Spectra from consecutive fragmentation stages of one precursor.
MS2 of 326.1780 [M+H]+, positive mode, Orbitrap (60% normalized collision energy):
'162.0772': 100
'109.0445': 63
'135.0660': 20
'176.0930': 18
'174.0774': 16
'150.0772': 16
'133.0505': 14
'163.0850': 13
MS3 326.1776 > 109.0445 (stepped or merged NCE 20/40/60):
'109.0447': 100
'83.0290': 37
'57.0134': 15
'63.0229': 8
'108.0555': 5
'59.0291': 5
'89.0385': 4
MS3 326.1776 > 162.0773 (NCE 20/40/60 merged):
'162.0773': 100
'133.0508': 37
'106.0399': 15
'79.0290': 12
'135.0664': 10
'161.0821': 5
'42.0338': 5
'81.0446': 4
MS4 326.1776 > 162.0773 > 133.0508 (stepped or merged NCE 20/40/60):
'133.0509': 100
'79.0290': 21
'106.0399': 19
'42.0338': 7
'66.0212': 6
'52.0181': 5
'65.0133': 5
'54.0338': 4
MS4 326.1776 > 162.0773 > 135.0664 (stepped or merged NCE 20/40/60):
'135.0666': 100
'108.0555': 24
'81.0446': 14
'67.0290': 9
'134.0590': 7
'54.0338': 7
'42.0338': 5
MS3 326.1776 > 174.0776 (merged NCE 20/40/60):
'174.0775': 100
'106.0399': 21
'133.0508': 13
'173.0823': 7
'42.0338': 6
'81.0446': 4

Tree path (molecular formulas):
C18H21FN5+ -(C11H15N5)-> C7H6F+
C18H21FN5+ -(C11H13F)-> C7H8N5+ -(CH3N)-> C6H5N4+
C18H21FN5+ -(C11H13F)-> C7H8N5+ -(CHN)-> C6H7N4+
C18H21FN5+ -(C10H13F)-> C8H8N5+
{"formula": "C18H20FN5", "smiles": "Cn1cnc2c(N3CCC(Cc4ccc(F)cc4)CC3)ncnc21"}
